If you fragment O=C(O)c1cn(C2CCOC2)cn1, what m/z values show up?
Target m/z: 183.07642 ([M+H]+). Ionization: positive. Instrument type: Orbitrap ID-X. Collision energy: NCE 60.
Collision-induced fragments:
183.07630:12[C8H11N2O3+] 113.03419:79[C4H5N2O2+] 95.02361:100[C4H3N2O+] 71.04878:45[C4H7O+] 68.01273:16 67.02874:7[C3H3N2+] 43.05406:66[C3H7+] 41.03843:73[C3H5+]
